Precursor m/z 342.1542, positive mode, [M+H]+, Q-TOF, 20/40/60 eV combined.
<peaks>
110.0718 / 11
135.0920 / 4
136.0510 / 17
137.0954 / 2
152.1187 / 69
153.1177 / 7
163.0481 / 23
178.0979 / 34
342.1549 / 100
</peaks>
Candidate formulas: C11H24ClN5O5 (+1.0 ppm), C15H18F3N5O (+1.7 ppm), C20H23NO2S (+5.8 ppm); 43 CHNOPSFCl formulas within 10 ppm
What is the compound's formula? C15H18F3N5O
Top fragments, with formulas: 178.0979 C9H12N3O+; 163.0481 C6H6F3N2+; 152.1187 C8H14N3+; 136.0510 C6H6N3O+; 135.0920 C8H11N2+; 110.0718 C5H8N3+
SMILES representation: Cn1nc2c(c1NC(=O)Cc1ccn(CC(F)(F)F)n1)CCCC2
